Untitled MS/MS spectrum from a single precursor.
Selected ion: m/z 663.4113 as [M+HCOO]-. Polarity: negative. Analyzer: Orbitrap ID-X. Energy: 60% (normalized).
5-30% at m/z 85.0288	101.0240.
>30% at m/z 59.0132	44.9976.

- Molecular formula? C36H58O8
- In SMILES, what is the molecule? CC1OC(OC2CCC3(C)C(CCC4(C)C3C=CC35OCC6(CCC(C)(C)CC63)C(O)CC45C)C2(C)CO)C(O)C(O)C1O
